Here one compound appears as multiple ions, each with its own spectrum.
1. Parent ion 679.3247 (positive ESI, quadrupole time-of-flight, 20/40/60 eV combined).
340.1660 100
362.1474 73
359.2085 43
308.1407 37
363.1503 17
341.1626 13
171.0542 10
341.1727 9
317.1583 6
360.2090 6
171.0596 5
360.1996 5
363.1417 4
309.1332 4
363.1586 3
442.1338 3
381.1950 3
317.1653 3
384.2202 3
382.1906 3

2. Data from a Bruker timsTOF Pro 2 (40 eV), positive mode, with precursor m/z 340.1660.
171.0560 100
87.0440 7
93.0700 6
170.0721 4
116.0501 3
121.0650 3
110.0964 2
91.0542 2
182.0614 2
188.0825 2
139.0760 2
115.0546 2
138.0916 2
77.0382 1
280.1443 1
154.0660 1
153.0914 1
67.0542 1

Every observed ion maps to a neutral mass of 339.1587 from 679.3247 as [2M+H]+, 339.1587 from 340.1660 as [M+H]+.
Predicted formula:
C19H21N3O3
For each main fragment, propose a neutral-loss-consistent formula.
from the [M+H]+ precursor, 171.0560 C10H7N2O+; 170.0721 C10H8N3+; 93.0700 C7H9+; 87.0440 C4H7O2+
Structure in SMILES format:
COC(=O)C1CC2CC1CC2NC(=O)c1cc(-c2ccccc2)[nH]n1
